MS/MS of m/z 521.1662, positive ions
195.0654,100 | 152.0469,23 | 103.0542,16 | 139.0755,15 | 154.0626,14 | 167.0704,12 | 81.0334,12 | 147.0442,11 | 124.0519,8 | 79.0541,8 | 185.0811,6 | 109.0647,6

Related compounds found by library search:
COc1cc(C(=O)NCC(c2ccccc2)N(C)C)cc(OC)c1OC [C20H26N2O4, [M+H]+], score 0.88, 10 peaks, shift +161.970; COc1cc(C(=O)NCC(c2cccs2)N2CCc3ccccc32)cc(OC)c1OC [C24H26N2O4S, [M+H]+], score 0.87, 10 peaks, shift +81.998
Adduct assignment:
[M+H]+
Formula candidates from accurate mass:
C25H28O12 (+1.6 ppm), C19H30Cl2F4N6S (+4.5 ppm), C18H25FN6O11 (+4.6 ppm); 257 CHNOPSFCl formulas within 5 ppm
Molecular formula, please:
C25H28O12
Major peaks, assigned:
195.0654 C10H11O4+; 167.0704 C9H11O3+; 154.0626 C8H10O3+; 152.0469 C8H8O3+; 147.0442 C9H7O2+; 139.0755 C8H11O2+; 103.0542 C8H7+; 81.0334 C5H5O+
Putative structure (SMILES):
C1(O)C(O)C(COC(=O)c2cc(OC)c(OC)c(OC)c2)OC(Oc2ccccc2C=CC(=O)O)C1O
Which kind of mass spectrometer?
Orbitrap ID-X
CE:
60% (normalized)
